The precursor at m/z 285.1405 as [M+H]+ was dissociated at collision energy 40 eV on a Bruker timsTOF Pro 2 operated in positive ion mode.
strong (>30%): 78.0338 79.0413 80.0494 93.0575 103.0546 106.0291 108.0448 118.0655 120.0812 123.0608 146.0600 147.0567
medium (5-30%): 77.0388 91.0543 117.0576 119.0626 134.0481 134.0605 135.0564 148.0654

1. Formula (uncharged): C17H17FN2O
2. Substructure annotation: amide; benzene ring; pyridine; aryl fluoride
3. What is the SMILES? O=C(c1cccnc1)N(CCc1cccc(F)c1)C1CC1
